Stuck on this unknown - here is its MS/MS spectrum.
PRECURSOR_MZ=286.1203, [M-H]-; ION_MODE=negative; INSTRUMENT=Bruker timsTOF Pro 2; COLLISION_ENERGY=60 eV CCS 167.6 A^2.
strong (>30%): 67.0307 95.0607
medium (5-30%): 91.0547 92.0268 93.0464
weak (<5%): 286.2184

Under [M-H]-, neutral M equals 286.1203 + 1.0073 = 287.1276 Da.
Within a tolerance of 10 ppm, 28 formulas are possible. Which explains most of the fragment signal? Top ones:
C8H17N9OS -0.4 ppm, 100%
C15H17N3O3 +2.0 ppm, 100%
C13H14FN7 -6.6 ppm, 100%
Fragments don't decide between C15H17N3O3 and C13H14FN7 here. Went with C15H17N3O3 (+2.0 ppm, RDBE 9).
Taking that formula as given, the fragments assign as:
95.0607 C5H7N2-, loss of C10H9NO3
93.0464 C5H5N2-, loss of C10H11NO3
92.0268 C4H2N3-, loss of C11H14O3
91.0547 C7H7-, loss of C8H9N3O3
67.0307 C3H3N2-, loss of C12H13NO3
The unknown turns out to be 3-{2-[(1-ethyl-1H-pyrazol-4-yl)formamido]ethyl}benzoic acid; its formula is C15H17N3O3 and its SMILES is CCn1cc(C(=O)NCCc2cccc(C(=O)O)c2)cn1.
